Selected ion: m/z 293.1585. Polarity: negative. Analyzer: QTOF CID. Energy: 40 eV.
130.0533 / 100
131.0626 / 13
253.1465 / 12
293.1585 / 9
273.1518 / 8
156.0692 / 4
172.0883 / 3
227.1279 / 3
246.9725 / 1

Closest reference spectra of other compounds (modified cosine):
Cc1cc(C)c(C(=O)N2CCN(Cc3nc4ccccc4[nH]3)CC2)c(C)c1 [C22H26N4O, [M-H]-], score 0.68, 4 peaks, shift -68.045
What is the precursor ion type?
[M-H]-
Mass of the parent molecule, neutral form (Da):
294.1656
Empirical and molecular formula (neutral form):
C15H20F2N4
Assigned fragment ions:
253.1465 C15H17N4-; 131.0626 C8H7N2-; 130.0533 C8H6N2-
Does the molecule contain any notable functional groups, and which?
tertiary amine, benzene ring, imidazole
Identify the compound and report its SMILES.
C1CN(Cc2nc3ccccc3[nH]2)CCCN1CC(F)F
